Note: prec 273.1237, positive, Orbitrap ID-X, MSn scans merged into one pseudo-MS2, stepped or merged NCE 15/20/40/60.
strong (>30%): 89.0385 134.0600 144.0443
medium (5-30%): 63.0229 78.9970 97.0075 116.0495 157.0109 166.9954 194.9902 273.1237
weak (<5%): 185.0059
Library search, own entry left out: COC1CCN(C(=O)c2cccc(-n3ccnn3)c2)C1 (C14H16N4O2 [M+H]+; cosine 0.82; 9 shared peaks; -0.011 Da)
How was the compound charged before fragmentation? [M+H]+
Monoisotopic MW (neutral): 272.1161
What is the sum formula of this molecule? C15H16N2O3
Annotation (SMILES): O=C(O)CC1CCCN1C(=O)c1ccc2cc[nH]c2c1
